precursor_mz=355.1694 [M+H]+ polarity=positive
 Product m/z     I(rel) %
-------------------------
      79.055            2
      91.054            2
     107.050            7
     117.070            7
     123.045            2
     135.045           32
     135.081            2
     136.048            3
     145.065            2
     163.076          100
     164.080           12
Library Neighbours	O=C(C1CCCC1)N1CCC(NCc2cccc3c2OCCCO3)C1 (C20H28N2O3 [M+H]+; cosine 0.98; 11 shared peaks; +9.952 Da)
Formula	C17H26N2O4S
Groups	secondary amine, sulfonamide, benzene ring
Smiles	CS(=O)(=O)NC1CCCCC1NCc1cccc2c1OCCCO2
Name	N-(2-{[(3,4-dihydro-2H-1,5-benzodioxepin-6-yl)methyl]amino}cyclohexyl)methanesulfonamide
Instrument	Bruker timsTOF Pro 2
Collision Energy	40 eV
Ccs	179.8
